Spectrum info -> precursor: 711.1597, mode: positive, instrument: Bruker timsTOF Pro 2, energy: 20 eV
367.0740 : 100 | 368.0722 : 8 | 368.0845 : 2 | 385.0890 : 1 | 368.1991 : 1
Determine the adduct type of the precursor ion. [2M+Na]+. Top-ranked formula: C14H17FN2O5S. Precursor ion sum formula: C28H34F2N4NaO10S2+.
